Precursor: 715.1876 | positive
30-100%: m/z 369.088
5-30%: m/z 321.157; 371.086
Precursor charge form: [2M+Na]+
What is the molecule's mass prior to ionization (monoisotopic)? 346.0987
Molecular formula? C17H18N2O4S
MS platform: Bruker timsTOF Pro 2
CE: 40 eV
CCS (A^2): 252.3
